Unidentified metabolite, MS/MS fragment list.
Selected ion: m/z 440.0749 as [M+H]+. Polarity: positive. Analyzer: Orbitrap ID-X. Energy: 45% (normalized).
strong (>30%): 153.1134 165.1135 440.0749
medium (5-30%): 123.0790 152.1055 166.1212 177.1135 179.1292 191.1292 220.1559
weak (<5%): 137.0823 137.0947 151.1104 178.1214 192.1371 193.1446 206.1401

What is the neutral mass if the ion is [M+H]+? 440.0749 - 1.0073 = 439.0676 Da.
The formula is C17H22BrN5O2S (-0.3 ppm, RDBE 9).
Subformula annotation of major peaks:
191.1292 C10H15N4+, loss of C7H8BrNO2S
179.1292 C9H15N4+, loss of C8H8BrNO2S
165.1135 C8H13N4+, loss of C9H10BrNO2S
153.1134 C7H13N4+, loss of C10H10BrNO2S
152.1055 C7H12N4+, loss of C10H11BrNO2S
Spectrum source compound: C1CN(c2nc(C)cc(N(C)C)n2)CCN1S(=O)(=O)c1ccc(Br)cc1, C17H22BrN5O2S.
